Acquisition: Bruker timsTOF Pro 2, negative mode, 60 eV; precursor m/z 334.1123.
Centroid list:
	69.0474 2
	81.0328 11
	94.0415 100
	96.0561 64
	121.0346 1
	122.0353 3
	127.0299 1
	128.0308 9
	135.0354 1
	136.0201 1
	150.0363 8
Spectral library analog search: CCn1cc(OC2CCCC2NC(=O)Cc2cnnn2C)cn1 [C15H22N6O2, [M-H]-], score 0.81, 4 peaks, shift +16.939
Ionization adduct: [M-H]-
Deduce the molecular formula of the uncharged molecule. C15H15F2N5O2
Q: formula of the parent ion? C15H14F2N5O2-
Write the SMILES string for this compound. Cn1nncc1CC(=O)NC1CC(=O)N(c2c(F)cccc2F)C1
